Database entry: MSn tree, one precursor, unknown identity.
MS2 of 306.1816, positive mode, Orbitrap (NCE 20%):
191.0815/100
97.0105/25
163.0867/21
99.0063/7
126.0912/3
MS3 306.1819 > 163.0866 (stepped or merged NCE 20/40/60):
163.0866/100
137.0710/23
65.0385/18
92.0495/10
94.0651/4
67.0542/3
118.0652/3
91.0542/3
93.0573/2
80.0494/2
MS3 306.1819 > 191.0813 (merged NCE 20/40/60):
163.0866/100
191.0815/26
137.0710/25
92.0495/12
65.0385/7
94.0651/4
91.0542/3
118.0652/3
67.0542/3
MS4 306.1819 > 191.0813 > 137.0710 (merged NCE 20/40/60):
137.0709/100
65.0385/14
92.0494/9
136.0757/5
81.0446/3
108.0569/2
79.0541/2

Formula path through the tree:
C16H24N3O3+ -(C7H13NO2)-> C9H11N2O+
C16H24N3O3+ -(C6H13NO)-> C10H11N2O2+ -(C3H2O)-> C7H9N2O+
Ion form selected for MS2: [M+H]+
Formula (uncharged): C16H23N3O3
SMILES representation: CC(C(=O)NCC1CCOCC1)n1nc2c(cc1=O)CCC2
